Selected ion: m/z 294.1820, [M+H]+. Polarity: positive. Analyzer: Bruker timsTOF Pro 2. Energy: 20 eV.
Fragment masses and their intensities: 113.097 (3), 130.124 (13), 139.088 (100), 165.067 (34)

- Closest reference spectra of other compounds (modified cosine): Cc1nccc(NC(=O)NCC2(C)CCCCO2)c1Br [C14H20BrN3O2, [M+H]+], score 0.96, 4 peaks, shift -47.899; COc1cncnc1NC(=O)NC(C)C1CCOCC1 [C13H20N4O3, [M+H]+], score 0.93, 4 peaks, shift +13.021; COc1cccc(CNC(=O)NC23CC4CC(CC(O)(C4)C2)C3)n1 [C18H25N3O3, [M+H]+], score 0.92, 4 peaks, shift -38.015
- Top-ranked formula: C15H23N3O3
- Annotate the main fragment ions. 165.067 C8H9N2O2+, 139.088 C7H11N2O+, 130.124 C7H16NO+
- Predicted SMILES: CCC(NC(=O)Nc1c(C)ccn(C)c1=O)C1CCCO1
